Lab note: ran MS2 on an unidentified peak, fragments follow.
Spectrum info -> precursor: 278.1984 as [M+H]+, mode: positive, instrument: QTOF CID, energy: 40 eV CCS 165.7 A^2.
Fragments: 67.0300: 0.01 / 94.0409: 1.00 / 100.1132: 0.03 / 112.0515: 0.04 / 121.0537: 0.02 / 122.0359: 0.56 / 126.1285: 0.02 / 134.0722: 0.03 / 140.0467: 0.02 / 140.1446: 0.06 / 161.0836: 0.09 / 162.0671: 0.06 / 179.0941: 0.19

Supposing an [M+H]+ ion, M works out to 278.1984 - 1.0073 = 277.1911 Da.
Candidates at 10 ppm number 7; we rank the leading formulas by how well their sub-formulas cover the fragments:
C14H23N5O +3.1 ppm, 99%
C14H31NS2 +4.8 ppm, 14%
C12H28N3O2P -2.9 ppm, 6%
C13H28ClN3O -3.5 ppm, 6%
C13H27NO5 +7.9 ppm, 5%
Under C14H23N5O, m/z 94.0409 reads as C4H4N3+; under C14H31NS2 it has no valid formula.
Final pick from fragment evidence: C14H23N5O, at +3.1 ppm, RDBE 6.
Top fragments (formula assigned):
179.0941 C8H11N4O+, loss of C6H13N
162.0671 C8H8N3O+, loss of C6H16N2
161.0836 C8H9N4+, loss of C6H15NO
140.1446 C9H18N+, loss of C5H6N4O
122.0359 C5H4N3O+, loss of C9H20N2
100.1132 C6H14N+, loss of C8H10N4O
94.0409 C4H4N3+, loss of C10H20N2O
We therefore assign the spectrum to N(CC(C)N1CCCC(C)C1)C(=O)c1nccnc1N, a compound of formula C14H23N5O.
